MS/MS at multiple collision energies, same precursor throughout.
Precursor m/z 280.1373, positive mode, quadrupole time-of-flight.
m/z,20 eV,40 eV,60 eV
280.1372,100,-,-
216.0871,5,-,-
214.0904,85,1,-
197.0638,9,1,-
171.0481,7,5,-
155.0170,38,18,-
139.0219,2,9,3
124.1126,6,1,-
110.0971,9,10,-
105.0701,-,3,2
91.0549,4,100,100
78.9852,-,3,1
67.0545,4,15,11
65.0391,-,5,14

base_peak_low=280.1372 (C15H22NO2S+); base_peak_high=91.0549 (C7H7+)
ADDUCT	[M+H]+
FORMULA	C15H21NO2S
SMILES	Cc1ccc(S(=O)(=O)CC(C)NC2CC=CC2)cc1
